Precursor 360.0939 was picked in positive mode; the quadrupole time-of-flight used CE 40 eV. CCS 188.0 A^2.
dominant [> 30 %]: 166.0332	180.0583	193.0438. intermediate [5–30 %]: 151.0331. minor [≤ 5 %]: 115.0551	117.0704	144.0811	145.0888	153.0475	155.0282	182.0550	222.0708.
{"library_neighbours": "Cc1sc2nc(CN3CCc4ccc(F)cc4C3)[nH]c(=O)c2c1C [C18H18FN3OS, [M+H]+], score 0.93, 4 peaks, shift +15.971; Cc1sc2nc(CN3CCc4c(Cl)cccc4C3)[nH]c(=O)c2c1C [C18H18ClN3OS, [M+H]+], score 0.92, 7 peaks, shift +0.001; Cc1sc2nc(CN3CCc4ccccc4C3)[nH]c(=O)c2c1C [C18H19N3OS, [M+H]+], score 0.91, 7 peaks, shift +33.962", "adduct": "[M+H]+", "formula": "C18H18ClN3OS", "smiles": "Cc1sc2nc(CN3CCc4cc(Cl)ccc4C3)[nH]c(=O)c2c1C", "name": "2-[(6-chloro-1,2,3,4-tetrahydroisoquinolin-2-yl)methyl]-5,6-dimethyl-3H,4H-thieno[2,3-d]pyrimidin-4-one"}
